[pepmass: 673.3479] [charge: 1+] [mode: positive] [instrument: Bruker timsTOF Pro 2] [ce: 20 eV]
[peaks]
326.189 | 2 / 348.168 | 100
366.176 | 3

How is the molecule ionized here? [2M+Na]+. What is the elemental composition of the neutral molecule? C19H23N3O2.
